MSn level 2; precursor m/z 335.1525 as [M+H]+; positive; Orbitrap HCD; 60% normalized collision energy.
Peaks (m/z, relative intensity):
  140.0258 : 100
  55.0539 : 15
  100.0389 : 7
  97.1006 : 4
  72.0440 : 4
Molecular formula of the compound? C18H23ClN2O2
Which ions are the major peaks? 140.0258 C7H7ClN+, 100.0389 C4H6NO2+, 55.0539 C4H7+
Output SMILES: CC1CCC(NC(=O)C2CC(=O)N(c3ccc(Cl)cc3)C2)CC1
